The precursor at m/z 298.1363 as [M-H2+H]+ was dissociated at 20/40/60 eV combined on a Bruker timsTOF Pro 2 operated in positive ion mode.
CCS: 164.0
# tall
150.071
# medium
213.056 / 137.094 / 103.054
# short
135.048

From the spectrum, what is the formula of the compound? C17H18FN3O. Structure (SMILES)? CC(NC(=O)N1CCc2cc(F)ccc2C1)c1ccccn1. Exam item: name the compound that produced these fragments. 6-fluoro-N-[1-(pyridin-2-yl)ethyl]-1,2,3,4-tetrahydroisoquinoline-2-carboxamide.
